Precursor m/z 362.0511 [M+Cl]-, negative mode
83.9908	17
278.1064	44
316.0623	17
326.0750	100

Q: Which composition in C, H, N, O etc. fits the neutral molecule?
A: C12H17N5O2S2
Q: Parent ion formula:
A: C12H17ClN5O2S2-
Q: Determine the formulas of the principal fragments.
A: 83.9908 C3H2NS-
Q: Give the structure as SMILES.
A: c1csnc1C(=O)NCC(C)Nc1nc(CCOC)ns1
Q: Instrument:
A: Orbitrap ID-X
Q: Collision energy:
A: NCE 20
